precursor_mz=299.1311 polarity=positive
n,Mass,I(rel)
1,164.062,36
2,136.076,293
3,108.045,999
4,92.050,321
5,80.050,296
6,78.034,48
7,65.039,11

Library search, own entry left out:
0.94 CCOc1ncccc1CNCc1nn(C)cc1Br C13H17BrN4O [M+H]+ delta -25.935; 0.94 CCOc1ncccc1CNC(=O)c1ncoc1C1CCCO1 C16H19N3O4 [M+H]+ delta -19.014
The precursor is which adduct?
[M+H]+
Formula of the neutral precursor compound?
C16H15FN4O
Connectivity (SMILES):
CCOc1ncccc1CNc1ncnc2c(F)cccc12
Identified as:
N-[(2-ethoxypyridin-3-yl)methyl]-8-fluoroquinazolin-4-amine
Instrument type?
Bruker timsTOF Pro 2
Which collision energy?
40 eV
Collision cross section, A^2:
167.4
